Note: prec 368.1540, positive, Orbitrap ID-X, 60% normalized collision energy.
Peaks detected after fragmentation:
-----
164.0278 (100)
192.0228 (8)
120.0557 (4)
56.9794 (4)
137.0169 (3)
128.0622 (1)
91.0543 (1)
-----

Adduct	[M+H]+
Neutral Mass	367.1467
Precursor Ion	C19H22N5OS+
Fragments	192.0228 C8H6N3OS+; 164.0278 C7H6N3S+
Formula	C19H21N5OS
Rdbe	12
Groups	amide; primary amine; benzene ring; pyrrolidine; pyrazole; thiazole
Smiles	Cn1cc(-c2ncc(C(=O)N3CC(CN)C(c4ccccc4)C3)s2)cn1
